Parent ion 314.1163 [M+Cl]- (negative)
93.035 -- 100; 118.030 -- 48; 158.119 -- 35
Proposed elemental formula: C15H21NO4. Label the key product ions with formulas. 158.119 C8H16NO2-, 118.030 C7H4NO-, 93.035 C6H5O-. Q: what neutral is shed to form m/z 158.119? C7H5ClO2. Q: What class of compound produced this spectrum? Benzenoids > Benzene and substituted derivatives > Benzoic acids and derivatives. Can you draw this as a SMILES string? O=C(O)CCCCCCCNC(=O)c1ccccc1O. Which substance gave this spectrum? Salcaprozic acid. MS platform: Orbitrap ID-X. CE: NCE 60.
